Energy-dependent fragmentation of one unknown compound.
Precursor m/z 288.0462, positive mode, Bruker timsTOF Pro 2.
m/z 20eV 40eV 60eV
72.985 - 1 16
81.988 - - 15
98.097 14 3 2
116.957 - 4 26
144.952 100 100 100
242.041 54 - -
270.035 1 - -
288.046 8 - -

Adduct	[M+H]+
Fragments	242.041 C11H13ClNOS+, 144.952 C5H2ClOS+, 116.957 C4H2ClS+, 98.097 C6H12N+, 81.988 C4H2S+
Formula	C12H14ClNO3S
Smiles	CC1CCC(C(=O)O)N(C(=O)c2sccc2Cl)C1
Name	1-(3-chlorothiophene-2-carbonyl)-5-methylpiperidine-2-carboxylic acid
